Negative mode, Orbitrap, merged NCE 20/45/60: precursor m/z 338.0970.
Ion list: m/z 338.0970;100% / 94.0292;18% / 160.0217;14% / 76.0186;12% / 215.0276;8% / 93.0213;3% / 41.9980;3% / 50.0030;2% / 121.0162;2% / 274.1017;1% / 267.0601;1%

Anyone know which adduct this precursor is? [M-H]-. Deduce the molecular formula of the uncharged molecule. C18H17N3O2S. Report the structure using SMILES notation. CCOc1ccc(C(=O)NCc2cncc(-c3cccs3)c2)cn1.
